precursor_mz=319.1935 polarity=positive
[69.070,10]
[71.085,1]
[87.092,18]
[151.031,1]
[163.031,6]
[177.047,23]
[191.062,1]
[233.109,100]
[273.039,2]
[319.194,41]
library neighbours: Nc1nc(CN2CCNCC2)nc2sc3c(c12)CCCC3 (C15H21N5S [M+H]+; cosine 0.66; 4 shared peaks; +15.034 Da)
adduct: [M+H]+
neutral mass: 318.1863
candidate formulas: C19H27ClN2 (-0.2 ppm), C16H30O4S (-0.8 ppm), C14H24F2N4O2 (-1.6 ppm), C17H31FS2 (+3.5 ppm), C16H28ClFN2O (-3.8 ppm); 8 CHNOPSFCl formulas within 5 ppm
formula: C19H27ClN2
smiles: CC1(C)CCC(CN2CCNCC2)=C(c2ccc(Cl)cc2)C1
instrument: Orbitrap ID-X
collision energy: NCE 20%
